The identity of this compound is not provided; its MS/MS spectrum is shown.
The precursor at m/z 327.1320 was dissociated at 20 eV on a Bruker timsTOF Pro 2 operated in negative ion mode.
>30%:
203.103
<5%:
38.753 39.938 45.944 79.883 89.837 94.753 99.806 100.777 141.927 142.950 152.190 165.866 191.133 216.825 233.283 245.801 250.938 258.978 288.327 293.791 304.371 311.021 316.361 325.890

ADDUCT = [M-H]-
FORMULA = C14H16N8O2
SMILES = O=C(Nc1cc(C)on1)N1CCN(c2cncc3ncnn23)CC1
